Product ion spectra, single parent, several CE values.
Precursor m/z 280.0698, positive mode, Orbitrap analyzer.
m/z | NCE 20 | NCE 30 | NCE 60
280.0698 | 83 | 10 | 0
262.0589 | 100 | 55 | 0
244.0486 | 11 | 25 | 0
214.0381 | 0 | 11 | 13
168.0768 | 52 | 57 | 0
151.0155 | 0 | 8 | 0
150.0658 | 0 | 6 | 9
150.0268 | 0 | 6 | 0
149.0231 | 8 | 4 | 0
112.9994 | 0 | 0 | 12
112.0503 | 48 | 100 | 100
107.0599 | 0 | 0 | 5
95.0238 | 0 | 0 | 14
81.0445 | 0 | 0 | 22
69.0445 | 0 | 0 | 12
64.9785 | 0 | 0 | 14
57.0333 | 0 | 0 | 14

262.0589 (C8H13N3O5P+) dominates at low energy and 112.0503 (C4H6N3O+) at high energy.
Adduct	[M+H]+
Fragments	262.0589 C8H13N3O5P+; 244.0486 C8H11N3O4P+; 214.0381 C7H9N3O3P+; 168.0768 C7H10N3O2+; 112.9994 CH6O4P+; 112.0503 C4H6N3O+; 95.0238 C4H3N2O+; 81.0445 C4H5N2+
Formula	C8H14N3O6P
Smiles	Nc1ccn(CC(CO)OCP(=O)(O)O)c(=O)n1
Name	Cidofovir
